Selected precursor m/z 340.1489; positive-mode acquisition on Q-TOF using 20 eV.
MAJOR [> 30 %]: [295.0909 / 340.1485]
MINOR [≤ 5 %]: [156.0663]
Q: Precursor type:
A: [M+H]+
Q: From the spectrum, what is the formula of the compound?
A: C13H20F3N3O4
Q: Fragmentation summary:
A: 295.0909 C11H14F3N2O4+
Q: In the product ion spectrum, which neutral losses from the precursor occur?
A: C2H7N (dimethylamine or ethylamine) to 295.0909
Q: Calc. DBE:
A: 4
Q: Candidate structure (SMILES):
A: CN(C)CCN(CC(=O)O)C(=O)C1CC(=O)N(CC(F)(F)F)C1
Q: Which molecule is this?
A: 2-{N-[2-(dimethylamino)ethyl]-1-[5-oxo-1-(2,2,2-trifluoroethyl)pyrrolidin-3-yl]formamido}acetic acid
